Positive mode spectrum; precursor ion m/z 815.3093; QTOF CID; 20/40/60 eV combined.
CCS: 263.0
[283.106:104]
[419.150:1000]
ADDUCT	[2M+Na]+
FORMULA	C21H21FN4O3
